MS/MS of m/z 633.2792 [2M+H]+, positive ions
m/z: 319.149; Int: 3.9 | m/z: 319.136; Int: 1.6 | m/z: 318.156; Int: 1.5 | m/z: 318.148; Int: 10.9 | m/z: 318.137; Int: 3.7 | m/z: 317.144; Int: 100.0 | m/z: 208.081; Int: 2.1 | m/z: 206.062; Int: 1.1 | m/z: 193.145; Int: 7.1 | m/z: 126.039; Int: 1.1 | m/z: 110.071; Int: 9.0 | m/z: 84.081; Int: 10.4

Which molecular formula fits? C16H20N4OS. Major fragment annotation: 317.144 C16H21N4OS+; 193.145 C10H17N4+; 110.071 C5H8N3+; 84.081 C5H10N+. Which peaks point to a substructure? 84.081 = tetrahydropyridinium (piperidine type). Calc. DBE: 9. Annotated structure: Cc1ccc(NC2CCN(C(=O)Cc3cccs3)CC2)nn1. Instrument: Bruker timsTOF Pro 2. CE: 20/40/60 eV combined. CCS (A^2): 241.2.
